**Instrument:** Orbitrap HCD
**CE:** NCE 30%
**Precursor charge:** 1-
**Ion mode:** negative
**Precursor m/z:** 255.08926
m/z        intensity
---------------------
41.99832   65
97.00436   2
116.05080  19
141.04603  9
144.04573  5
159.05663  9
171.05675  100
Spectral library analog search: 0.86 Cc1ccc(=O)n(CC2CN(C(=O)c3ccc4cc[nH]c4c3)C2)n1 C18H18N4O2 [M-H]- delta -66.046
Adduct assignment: [M-H]-
Composition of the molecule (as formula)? C13H12N4O2
Label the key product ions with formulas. 171.05675 C10H7N2O-; 116.05080 C8H6N-; 41.99832 CNO-
Which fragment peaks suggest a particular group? 41.99832 = cyanate
What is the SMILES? Cc1noc(CNC(=O)c2cc3ccccc3[nH]2)n1
